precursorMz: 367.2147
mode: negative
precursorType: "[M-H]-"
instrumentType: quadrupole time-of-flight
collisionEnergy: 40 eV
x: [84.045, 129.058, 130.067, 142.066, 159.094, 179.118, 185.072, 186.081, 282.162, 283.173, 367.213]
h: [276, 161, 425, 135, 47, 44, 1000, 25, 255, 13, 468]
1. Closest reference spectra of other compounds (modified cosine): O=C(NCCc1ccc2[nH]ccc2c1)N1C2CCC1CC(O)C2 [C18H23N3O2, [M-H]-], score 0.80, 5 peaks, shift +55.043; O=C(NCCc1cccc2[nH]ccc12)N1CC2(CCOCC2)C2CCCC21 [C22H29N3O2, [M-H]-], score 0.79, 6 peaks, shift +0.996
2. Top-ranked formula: C21H28N4O2
3. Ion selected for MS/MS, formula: C21H27N4O2-
4. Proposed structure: c12ccc(CCNC(=O)N3CCCCC3CN3CCCC3=O)cc1cc[nH]2
